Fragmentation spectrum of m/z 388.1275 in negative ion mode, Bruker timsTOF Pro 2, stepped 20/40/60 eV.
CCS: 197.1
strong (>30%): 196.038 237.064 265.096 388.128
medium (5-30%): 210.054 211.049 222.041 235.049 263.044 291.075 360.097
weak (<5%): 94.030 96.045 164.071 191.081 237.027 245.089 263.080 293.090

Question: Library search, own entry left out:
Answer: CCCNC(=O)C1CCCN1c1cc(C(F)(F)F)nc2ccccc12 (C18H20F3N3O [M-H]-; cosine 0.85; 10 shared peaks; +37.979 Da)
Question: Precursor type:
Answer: [M-H]-
Question: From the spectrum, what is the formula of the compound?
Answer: C20H18F3N3O2
Question: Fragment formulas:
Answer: 265.096 C14H12F3N2-, 263.044 C13H6F3N2O-, 237.064 C12H8F3N2-, 210.054 C11H7F3N-, 196.038 C10H5F3N-
Question: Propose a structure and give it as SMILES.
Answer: O=C(NCc1ccco1)C1CCCN1c1ccnc2cc(C(F)(F)F)ccc12
